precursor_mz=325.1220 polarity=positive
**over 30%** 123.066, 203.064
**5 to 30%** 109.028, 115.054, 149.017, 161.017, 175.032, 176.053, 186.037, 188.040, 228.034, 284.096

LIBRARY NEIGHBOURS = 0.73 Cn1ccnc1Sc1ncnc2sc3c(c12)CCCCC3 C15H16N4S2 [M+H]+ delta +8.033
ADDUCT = [M+H]+
FORMULA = C16H16N6S
PRECURSOR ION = C16H17N6S+
SMILES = Cc1nn(-c2ncnc3sc4c(c23)CCCCC4)c(N)c1C#N
INSTRUMENT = Orbitrap ID-X
COLLISION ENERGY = 60% (normalized)
